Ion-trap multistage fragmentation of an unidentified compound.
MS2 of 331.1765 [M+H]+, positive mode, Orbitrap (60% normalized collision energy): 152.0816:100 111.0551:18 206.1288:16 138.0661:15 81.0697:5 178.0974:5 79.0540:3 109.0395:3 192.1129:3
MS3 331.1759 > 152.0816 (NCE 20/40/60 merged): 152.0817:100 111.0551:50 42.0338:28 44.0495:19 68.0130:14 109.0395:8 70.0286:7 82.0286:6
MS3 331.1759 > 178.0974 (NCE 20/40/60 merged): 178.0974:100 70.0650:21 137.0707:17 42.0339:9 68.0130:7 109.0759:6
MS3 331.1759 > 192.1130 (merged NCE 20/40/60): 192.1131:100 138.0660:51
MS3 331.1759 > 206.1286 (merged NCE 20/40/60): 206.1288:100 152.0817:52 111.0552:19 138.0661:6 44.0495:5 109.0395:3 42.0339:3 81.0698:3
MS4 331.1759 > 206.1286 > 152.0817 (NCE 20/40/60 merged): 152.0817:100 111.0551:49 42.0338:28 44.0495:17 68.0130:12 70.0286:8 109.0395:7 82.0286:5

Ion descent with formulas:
C17H23N4O3+ -(C10H13NO2)-> C7H10N3O+
C17H23N4O3+ -(C8H11NO2)-> C9H12N3O+
C17H23N4O3+ -(C7H9NO2)-> C10H14N3O+
C17H23N4O3+ -(C6H7NO2)-> C11H16N3O+ -(C4H6)-> C7H10N3O+
MolecularFormula:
C17H22N4O3
SMILES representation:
COc1cc(N2CCCC(COc3cccc(OC)n3)C2)ncn1
